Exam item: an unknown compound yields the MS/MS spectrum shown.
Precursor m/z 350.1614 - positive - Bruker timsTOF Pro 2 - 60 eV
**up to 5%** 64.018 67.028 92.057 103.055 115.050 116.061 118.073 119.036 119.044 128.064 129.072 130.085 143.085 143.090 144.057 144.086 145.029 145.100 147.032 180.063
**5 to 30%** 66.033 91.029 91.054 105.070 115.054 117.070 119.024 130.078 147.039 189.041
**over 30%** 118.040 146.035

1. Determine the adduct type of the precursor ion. [M+H]+
2. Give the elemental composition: C19H19N5O2
3. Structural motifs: amide; benzene ring; pyrazole; pyrimidine
4. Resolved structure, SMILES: N(C(=O)c1ccnc2c(C(N)=O)cnn12)C(c1ccccc1)C1CC1C
